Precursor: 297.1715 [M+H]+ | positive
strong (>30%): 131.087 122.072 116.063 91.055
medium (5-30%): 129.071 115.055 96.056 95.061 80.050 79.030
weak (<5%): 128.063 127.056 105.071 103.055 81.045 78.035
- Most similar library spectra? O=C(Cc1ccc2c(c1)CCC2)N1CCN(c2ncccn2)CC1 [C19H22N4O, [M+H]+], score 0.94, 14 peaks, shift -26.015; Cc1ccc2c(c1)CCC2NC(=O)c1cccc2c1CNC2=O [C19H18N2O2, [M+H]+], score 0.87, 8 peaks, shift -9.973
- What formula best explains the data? C17H20N4O
- Fragment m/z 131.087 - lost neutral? C7H10N4O
- Please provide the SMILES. O=C(Cc1ccc2c(c1)CCC2)NCCNc1ncccn1
- MS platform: Bruker timsTOF Pro 2
- Which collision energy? 60 eV
- Collision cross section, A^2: 176.6
